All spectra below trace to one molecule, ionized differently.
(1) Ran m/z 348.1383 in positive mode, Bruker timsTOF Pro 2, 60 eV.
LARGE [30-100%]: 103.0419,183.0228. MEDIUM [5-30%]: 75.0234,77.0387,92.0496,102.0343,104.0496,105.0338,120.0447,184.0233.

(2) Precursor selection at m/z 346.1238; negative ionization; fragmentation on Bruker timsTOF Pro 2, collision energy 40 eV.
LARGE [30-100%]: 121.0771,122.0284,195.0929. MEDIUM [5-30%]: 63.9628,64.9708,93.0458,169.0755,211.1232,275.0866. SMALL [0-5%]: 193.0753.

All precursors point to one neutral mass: 347.1310 from 348.1383 as [M+H]+, 347.1311 from 346.1238 as [M-H]-.
Elemental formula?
C17H21N3O3S
Label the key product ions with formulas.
from the [M+H]+ precursor, 120.0447 C7H6NO+, 104.0496 C7H6N+, 103.0419 C7H5N+, 102.0343 C7H4N+, 77.0387 C6H5+
Resolved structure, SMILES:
c1c(C(=O)N(CC)c2ccncc2)cccc1S(=O)(=O)NC(C)C
